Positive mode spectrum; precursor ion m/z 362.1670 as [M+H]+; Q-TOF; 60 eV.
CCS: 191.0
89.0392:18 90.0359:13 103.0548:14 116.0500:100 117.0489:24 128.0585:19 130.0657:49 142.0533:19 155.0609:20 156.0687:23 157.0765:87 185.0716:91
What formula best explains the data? C22H20FN3O
Which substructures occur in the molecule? amide, benzene ring, pyrazole, aryl fluoride
Candidate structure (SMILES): Cc1ccnn1-c1ccc(C(=O)N2CC3(CCC3)c3c(F)cccc32)cc1
Any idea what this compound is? 4'-fluoro-1'-[4-(5-methyl-1H-pyrazol-1-yl)benzoyl]-1',2'-dihydrospiro[cyclobutane-1,3'-indole]
